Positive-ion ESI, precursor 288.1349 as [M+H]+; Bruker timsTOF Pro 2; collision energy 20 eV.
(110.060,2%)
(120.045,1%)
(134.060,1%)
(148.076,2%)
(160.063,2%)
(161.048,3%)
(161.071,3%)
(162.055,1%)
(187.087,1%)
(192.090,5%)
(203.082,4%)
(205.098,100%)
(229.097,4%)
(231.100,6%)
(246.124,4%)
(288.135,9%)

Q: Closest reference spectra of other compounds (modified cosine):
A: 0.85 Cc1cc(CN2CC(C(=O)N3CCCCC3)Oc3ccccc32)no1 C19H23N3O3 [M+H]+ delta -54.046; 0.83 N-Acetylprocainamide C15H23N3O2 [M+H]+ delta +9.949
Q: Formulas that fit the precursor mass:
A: C12H18FN3O4 (-1.8 ppm), C15H17N3O3 (+2.2 ppm), C14H22ClNO3 (-4.2 ppm), C12H21ClF3NO (+4.3 ppm); 28 CHNOPSFCl formulas within 10 ppm
Q: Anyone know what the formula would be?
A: C15H17N3O3
Q: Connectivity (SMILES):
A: CNC(=O)C1CN(Cc2cc(C)on2)c2ccccc2O1
